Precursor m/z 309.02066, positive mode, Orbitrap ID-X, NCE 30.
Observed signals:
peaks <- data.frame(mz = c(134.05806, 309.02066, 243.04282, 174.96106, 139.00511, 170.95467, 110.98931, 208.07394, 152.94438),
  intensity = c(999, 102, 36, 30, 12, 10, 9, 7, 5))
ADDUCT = [M+H]+
FORMULA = C12H9ClN4O2S
GROUPS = sulfonamide; benzene ring; pyridine; aryl chloride
SMILES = O=S(=O)(Nc1cccn2ncnc12)c1ccc(Cl)cc1
NAME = 4-CHLORO-N-{[1,2,4]TRIAZOLO[1,5-A]PYRIDIN-8-YL}BENZENE-1-SULFONAMIDE
